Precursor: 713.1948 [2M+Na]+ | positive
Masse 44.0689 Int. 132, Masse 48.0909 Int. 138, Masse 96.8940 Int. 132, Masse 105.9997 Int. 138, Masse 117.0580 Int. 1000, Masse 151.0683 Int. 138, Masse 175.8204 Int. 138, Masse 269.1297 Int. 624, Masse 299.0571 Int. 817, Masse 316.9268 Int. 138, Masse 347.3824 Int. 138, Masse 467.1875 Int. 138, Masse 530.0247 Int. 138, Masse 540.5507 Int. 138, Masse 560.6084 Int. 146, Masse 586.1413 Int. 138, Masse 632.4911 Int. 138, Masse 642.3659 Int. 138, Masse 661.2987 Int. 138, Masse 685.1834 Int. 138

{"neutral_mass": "345.1035", "formula": "C18H19NO4S", "fragments": "117.0580 C8H7N+", "smiles": "O=S(=O)(c1c(OC)cccc1OC)N1CC2(CC2)c2ccccc21", "instrument": "Bruker timsTOF Pro 2", "collision_energy": "60 eV", "ccs": "287.4"}
